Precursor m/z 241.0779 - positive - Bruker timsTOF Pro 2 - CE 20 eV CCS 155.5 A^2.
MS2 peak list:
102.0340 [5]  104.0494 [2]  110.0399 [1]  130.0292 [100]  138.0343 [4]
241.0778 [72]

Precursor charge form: [M+H]+. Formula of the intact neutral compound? C14H9FN2O. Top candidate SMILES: N#Cc1cccc(C(=O)Nc2ccccc2F)c1.
